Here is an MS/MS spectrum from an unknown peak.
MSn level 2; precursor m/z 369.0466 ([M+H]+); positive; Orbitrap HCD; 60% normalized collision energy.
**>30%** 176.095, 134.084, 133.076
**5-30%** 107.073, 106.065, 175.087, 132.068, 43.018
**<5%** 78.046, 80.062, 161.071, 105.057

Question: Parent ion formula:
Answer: C16H15ClFN2O3S+
Question: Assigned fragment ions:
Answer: 176.095 C10H12N2O+, 175.087 C10H11N2O+, 134.084 C8H10N2+, 133.076 C8H9N2+, 132.068 C8H8N2+, 107.073 C7H9N+, 106.065 C7H8N+, 43.018 C2H3O+
Question: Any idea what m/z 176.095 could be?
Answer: C10H12N2O+
Question: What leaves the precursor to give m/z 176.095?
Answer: C6H3ClFO2S
Question: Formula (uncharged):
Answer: C16H14ClFN2O3S
Question: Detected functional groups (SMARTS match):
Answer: amide; aniline nitrogen; sulfonamide; benzene ring; aryl fluoride; aryl chloride
Question: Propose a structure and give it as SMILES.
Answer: CC(=O)N1Cc2ccc(NS(=O)(=O)c3cc(F)cc(Cl)c3)cc2C1
